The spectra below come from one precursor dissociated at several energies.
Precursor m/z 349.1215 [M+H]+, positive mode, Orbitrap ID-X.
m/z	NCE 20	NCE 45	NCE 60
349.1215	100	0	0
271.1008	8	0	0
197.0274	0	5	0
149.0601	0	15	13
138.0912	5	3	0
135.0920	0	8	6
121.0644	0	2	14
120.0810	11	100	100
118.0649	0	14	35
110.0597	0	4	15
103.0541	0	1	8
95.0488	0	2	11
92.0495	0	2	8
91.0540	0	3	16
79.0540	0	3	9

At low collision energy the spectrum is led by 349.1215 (C17H21N2O4S+); at high energy, 120.0810 (C8H10N+) takes over.
1. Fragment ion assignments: 149.0601 C9H9O2+, 121.0644 C8H9O+, 120.0810 C8H10N+, 118.0649 C8H8N+, 91.0540 C7H7+
2. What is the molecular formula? C17H20N2O4S
3. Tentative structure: CCc1cccnc1CNS(=O)(=O)c1cc(C(=O)O)cc(C)c1C
